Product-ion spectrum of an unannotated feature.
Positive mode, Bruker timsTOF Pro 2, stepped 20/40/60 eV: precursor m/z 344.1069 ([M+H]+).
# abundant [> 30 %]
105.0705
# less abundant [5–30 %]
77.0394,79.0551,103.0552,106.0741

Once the [M+H]+ adduct is accounted for, M = 344.1069 - 1.0073 = 343.0996 Da.
formula_candidates=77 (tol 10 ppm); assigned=C17H17N3O3S; error=+1.6 ppm; rdbe=11
Diagnostic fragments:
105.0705 C8H9+, loss of C9H9N3O3S
103.0552 C8H7+, loss of C9H11N3O3S
79.0551 C6H7+, loss of C11H11N3O3S
77.0394 C6H5+, loss of C11H13N3O3S; phenyl
Hit: N-methyl-N-[(2-methylphenyl)methyl]-2-[2-oxo-5-(thiophen-2-yl)-2,3-dihydro-1,3,4-oxadiazol-3-yl]acetamide, C17H17N3O3S, c1ccsc1-c1nn(CC(=O)N(C)Cc2ccccc2C)c(=O)o1
